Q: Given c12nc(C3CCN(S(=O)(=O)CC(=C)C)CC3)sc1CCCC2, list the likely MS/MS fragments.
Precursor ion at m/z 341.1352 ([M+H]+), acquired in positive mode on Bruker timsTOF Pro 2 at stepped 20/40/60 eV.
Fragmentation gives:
- >30%: 341.1365 [C16H25N2O2S2+]
- 5-30%: 112.0218 [C5H6NS+], 140.0530 [C7H10NS+], 166.0686 [C9H12NS+], 172.0252, 221.1112 [C12H17N2S+]
- <5%: 82.0656 [C5H8N+], 153.0609 [C8H11NS+], 179.0766 [C10H13NS+], 180.0839 [C10H14NS+], 192.0843 [C11H14NS+], 277.1737
